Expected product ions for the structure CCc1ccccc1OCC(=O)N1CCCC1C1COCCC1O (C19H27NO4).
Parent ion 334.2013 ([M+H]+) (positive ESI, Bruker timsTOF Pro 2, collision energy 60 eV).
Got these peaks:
```text
#1 105.070 / 100
#2 135.081 / 51
#3 103.054 / 42
#4 77.039 / 35
#5 79.054 / 33
#6 91.054 / 18
#7 120.058 / 13
#8 83.073 / 12
#9 70.065 / 8
#10 96.081 / 6
#11 94.065 / 6
#12 82.065 / 5
#13 138.092 / 5
#14 124.113 / 4
#15 68.049 / 4
#16 122.097 / 4
#17 108.082 / 4
#18 95.050 / 3
#19 112.076 / 3
#20 110.098 / 3
```
CCS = 179.5
